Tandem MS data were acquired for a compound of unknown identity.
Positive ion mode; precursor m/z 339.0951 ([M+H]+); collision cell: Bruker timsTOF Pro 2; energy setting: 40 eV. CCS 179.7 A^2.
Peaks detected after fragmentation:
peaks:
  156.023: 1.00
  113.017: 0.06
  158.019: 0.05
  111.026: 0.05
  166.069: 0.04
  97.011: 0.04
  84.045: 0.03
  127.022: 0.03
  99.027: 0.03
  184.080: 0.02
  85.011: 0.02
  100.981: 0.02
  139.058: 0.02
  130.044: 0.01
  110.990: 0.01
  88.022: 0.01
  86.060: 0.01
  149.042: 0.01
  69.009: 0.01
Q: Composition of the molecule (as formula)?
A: C14H18N4O2S2
Q: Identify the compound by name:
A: N-(5-ethyl-1,3,4-thiadiazol-2-yl)-2-methyl-6-(thiophen-3-yl)morpholine-4-carboxamide
Q: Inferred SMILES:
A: CCc1nnc(NC(=O)N2CC(C)OC(c3ccsc3)C2)s1
